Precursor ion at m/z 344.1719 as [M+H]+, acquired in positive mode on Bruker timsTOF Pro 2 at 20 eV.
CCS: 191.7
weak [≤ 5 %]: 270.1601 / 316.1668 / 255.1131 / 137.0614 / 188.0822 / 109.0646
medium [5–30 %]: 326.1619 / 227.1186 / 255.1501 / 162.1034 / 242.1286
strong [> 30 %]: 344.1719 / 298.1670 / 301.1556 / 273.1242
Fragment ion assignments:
326.1619 C17H20N5O2+; 298.1670 C16H20N5O+
Formula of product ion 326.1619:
C17H20N5O2+
List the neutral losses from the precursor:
H2O (water) to 326.1619, CH2O2 (formic acid (or H2O + CO)) to 298.1670
Neutral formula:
C17H21N5O3
Groups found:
carboxylic acid, amide, benzene ring
Structure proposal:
CCn1nnnc1-c1cccc(NC(=O)C2CCC(C(=O)O)CC2)c1
Can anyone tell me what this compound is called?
(1r,4r)-4-{[3-(1-ethyl-1H-1,2,3,4-tetrazol-5-yl)phenyl]carbamoyl}cyclohexane-1-carboxylic acid
